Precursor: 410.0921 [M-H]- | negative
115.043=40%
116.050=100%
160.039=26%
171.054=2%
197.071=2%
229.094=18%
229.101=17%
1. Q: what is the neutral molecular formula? C21H18ClN3O4
2. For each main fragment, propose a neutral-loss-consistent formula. 160.039 C9H6NO2-, 116.050 C8H6N-, 115.043 C8H5N-
3. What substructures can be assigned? amide, benzene ring, morpholine, aryl chloride
4. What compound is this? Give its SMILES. O=C(Nc1cccc(C(=O)N2CCOCC2)c1)c1cc(-c2cccc(Cl)c2)no1
5. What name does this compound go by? 3-(3-chlorophenyl)-N-[3-(morpholine-4-carbonyl)phenyl]-1,2-oxazole-5-carboxamide
6. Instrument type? Bruker timsTOF Pro 2
7. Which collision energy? 60 eV
8. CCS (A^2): 207.2
